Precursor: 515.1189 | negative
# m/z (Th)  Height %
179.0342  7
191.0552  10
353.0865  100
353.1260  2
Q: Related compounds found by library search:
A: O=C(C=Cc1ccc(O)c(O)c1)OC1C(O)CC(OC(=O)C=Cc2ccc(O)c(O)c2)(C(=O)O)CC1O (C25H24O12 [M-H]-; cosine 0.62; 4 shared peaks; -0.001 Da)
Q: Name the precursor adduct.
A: [M-H]-
Q: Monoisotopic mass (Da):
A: 516.1268
Q: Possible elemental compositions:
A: C19H28ClF6O5P (-1.0 ppm), C25H24O12 (-1.2 ppm), C32H21ClF4 (-1.2 ppm), C15H31ClFN2O12P (-4.9 ppm); 283 CHNOPSFCl formulas within 5 ppm
Q: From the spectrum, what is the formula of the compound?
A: C25H24O12
Q: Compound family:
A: Alcohols and polyols
Q: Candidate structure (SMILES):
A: C1(O)C(OC(=O)C=Cc2ccc(O)c(O)c2)CC(O)(C(=O)O)CC1OC(=O)C=Cc1ccc(O)c(O)c1
Q: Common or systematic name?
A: Dicaffeoylquinic acid
Q: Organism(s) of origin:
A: Ipomoea batatas, Solidago canadensis, Pyrus communis, Phagnalon rupestre and 43 more
Q: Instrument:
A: Orbitrap ID-X
Q: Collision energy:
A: NCE 20%
